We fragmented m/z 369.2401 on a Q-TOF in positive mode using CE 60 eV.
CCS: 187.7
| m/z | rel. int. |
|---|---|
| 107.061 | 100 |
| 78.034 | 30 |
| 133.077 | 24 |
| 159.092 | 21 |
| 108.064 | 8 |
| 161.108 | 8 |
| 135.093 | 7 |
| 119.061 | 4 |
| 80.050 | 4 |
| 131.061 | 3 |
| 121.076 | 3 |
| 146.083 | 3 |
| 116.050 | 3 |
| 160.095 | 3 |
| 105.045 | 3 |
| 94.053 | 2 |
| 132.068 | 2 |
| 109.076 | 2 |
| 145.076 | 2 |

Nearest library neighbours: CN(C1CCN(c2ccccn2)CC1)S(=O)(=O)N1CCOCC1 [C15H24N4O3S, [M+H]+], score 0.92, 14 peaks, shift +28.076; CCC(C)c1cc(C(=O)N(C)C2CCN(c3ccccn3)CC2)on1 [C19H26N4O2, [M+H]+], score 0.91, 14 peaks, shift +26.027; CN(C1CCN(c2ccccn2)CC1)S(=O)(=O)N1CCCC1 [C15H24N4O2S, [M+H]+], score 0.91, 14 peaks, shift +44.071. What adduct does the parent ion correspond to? [M+H]+. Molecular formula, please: C20H28N6O. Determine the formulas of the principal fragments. 161.108 C10H13N2+, 159.092 C10H11N2+, 135.093 C8H11N2+, 133.077 C8H9N2+, 119.061 C7H7N2+, 107.061 C6H7N2+, 80.050 C5H6N+, 78.034 C5H4N+. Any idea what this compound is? (5R,6S)-6-(1-ethyl-1H-pyrazol-4-yl)-5-{[1-(pyridin-2-yl)piperidin-4-yl]amino}piperidin-2-one. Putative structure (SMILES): CCn1cc(C2NC(=O)CCC2NC2CCN(c3ccccn3)CC2)cn1.
